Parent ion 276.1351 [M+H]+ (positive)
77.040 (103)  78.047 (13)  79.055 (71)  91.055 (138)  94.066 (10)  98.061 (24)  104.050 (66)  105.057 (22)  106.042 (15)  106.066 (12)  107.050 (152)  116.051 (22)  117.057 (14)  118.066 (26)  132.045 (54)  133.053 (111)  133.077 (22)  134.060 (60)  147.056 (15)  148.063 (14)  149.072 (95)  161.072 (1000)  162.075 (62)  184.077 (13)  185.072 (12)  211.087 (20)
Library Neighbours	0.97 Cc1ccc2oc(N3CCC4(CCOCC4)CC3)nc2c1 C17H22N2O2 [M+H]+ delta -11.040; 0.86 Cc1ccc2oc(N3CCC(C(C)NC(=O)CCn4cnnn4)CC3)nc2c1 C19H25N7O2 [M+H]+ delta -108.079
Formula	C14H17N3O3
Smiles	Cc1ccc2oc(N3CCC(O)(C(N)=O)CC3)nc2c1
Instrument	Bruker timsTOF Pro 2
Collision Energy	60 eV
Ccs	164.2
